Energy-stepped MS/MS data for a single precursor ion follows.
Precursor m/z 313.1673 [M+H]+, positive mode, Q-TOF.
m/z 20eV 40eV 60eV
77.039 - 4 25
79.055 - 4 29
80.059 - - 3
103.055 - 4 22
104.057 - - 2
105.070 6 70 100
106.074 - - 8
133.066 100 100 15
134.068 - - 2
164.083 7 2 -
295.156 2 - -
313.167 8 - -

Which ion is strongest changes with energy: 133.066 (C9H9O+) at the low end, 105.070 (C8H9+) at the high end.
FRAGMENTS	133.066 C9H9O+; 105.070 C8H9+; 103.055 C8H7+; 77.039 C6H5+
FORMULA	C17H20N4O2
SMILES	Cc1cccc(C(=O)NC2CCN(c3cnn(C)c3)C2=O)c1C
